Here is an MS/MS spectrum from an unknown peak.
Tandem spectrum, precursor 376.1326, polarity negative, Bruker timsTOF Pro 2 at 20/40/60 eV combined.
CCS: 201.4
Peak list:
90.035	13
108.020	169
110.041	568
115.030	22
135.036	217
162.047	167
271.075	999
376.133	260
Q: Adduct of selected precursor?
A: [M-H]-
Q: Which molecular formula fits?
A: C19H16FN7O
Q: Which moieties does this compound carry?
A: amide; benzene ring; pyridine; pyrazole; aryl fluoride
Q: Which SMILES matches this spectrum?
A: O=C(Nc1ccn(CCc2ccncc2)n1)c1cnn(-c2ccc(F)cc2)n1
